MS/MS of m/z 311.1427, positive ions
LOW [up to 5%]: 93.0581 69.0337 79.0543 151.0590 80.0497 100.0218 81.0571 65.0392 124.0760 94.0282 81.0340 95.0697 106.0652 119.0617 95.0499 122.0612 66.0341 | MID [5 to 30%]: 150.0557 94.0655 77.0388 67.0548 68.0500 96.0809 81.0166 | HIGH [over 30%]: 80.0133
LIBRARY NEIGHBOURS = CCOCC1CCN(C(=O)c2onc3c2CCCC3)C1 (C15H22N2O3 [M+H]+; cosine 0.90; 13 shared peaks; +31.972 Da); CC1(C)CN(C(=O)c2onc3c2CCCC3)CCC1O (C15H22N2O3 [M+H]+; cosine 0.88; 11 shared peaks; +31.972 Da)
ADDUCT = [M+H]+
NEUTRAL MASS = 310.1351
CANDIDATE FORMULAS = C15H22N2O3S (+1.0 ppm), C13H24F2N2S2 (+1.7 ppm), C16H15FN6 (+3.9 ppm), C13H19FN6S (-7.0 ppm), C11H24ClN4O2P (+9.3 ppm); 38 CHNOPSFCl formulas within 10 ppm
FORMULA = C15H22N2O3S
SMILES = CCOC1CC(NC(=O)c2onc3c2CCCC3)C1SC
NAME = rac-N-[(1R,2S,3R)-3-ethoxy-2-(methylsulfanyl)cyclobutyl]-4,5,6,7-tetrahydro-2,1-benzoxazole-3-carboxamide
INSTRUMENT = Bruker timsTOF Pro 2
COLLISION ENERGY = 60 eV
CCS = 175.6
